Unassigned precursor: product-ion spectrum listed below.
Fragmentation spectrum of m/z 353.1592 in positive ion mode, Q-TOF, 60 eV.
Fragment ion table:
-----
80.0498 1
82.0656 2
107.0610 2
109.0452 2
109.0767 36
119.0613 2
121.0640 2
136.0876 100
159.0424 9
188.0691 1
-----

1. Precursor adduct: [M+H]+
2. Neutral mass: 352.1511
3. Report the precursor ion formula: C17H20F3N4O+
4. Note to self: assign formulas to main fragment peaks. 159.0424 C8H6F3+
5. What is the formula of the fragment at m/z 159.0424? C8H6F3+
6. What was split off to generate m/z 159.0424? C9H14N4O
7. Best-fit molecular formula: C17H19F3N4O
8. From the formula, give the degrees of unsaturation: 9
9. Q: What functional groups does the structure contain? amide, secondary amine, benzene ring, pyrazole, trifluoromethyl
10. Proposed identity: N,1-dimethyl-N-{[3-(trifluoromethyl)phenyl]methyl}-1H,4H,5H,6H,7H-pyrazolo[4,3-c]pyridine-4-carboxamide
11. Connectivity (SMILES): CN(Cc1cccc(C(F)(F)F)c1)C(=O)C1NCCc2c1cnn2C
